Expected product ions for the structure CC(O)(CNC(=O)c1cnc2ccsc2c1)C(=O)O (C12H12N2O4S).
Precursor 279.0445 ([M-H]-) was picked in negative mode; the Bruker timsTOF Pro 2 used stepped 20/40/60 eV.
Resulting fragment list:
# peak_mz int
279.0451 1.00
261.0339 0.09
233.0394 0.56
218.0157 0.09
217.0436 0.03
178.0006 0.04
177.0126 0.17
134.0067 0.20
98.0237 0.04
CCS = 164.2
